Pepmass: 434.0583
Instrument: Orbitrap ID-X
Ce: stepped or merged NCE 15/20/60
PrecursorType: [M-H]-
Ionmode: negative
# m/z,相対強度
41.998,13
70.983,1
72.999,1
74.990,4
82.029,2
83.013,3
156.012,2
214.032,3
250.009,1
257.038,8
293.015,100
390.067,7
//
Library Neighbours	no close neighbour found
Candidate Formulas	C19H18ClN3O5S (0.0 ppm), C18H20Cl2FNO6 (+0.9 ppm), C18H7F6N7 (-2.6 ppm); 155 CHNOPSFCl formulas within 5 ppm
Formula	C19H18ClN3O5S
Fragments	390.067 C18H17ClN3O3S-, 293.015 C13H10ClN2O2S-, 41.998 CNO-
Diagnostic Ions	41.998 = cyanate
Smiles	Cc1onc(-c2ccccc2Cl)c1C(=O)NC1C(=O)N2C1SC(C)(C)C2C(=O)O
Name	cloxacillin
